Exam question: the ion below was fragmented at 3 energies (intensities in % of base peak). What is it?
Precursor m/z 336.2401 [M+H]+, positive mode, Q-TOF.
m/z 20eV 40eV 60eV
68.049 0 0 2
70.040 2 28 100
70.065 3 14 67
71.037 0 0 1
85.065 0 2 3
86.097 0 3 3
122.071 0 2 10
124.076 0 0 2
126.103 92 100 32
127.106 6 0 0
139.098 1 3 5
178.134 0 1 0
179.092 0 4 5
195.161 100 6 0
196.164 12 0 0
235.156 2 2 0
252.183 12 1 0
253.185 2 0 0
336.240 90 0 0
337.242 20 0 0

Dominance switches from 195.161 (C10H19N4+) to 70.040 (C2H4N3+) across the collision energy range.
Fragments	252.183 C12H22N5O+, 195.161 C10H19N4+, 126.103 C6H12N3+, 70.065 C4H8N+, 70.040 C2H4N3+
Formula	C17H29N5O2
Smiles	CCC(C)C(=O)NCC(=O)N1CCCC1c1nncn1CC(C)C
Name	2-methyl-N-(2-{2-[4-(2-methylpropyl)-4H-1,2,4-triazol-3-yl]pyrrolidin-1-yl}-2-oxoethyl)butanamide
